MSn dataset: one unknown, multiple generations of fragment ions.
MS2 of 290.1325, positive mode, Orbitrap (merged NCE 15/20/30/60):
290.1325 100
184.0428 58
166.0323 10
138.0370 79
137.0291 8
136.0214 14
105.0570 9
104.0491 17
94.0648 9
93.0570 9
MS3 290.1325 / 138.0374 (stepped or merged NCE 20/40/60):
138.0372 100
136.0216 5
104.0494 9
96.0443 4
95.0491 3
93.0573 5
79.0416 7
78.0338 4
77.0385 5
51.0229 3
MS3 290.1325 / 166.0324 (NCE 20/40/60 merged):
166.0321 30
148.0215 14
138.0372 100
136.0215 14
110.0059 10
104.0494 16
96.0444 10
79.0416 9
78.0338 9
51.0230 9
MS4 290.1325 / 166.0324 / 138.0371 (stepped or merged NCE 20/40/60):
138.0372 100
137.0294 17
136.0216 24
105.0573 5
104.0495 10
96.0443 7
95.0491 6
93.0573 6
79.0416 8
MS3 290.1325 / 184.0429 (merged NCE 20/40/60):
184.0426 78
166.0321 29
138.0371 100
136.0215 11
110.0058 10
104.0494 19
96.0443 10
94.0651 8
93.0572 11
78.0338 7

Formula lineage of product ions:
C15H20N3OS+, minus C8H12N2O gives C7H8NS+
C15H20N3OS+, minus C7H12N2 gives C8H8NOS+, minus CO gives C7H8NS+
Q: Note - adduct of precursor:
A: [M+H]+
Q: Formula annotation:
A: C15H19N3OS
Q: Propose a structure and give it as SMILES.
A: CCSc1cccnc1C(=O)N1CCC(C)(C#N)CC1
